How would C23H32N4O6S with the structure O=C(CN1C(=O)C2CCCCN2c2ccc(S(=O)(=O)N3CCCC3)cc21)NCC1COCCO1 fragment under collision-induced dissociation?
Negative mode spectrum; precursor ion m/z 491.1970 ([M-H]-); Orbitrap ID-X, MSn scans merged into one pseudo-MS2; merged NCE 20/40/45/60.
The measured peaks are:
high [>30%]: 63.9621, 131.0610, 170.0478, 195.0222, 198.0788, 215.1176, 279.0794, 332.1054 | mid [5-30%]: 144.0322, 215.0809, 233.1281, 264.0784, 304.0742, 491.1937 | low [<5%]: 200.0948, 231.1126
